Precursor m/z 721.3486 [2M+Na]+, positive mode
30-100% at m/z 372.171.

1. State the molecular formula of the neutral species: C18H24FN3O3
2. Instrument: Bruker timsTOF Pro 2
3. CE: 20 eV
4. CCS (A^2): 265.1
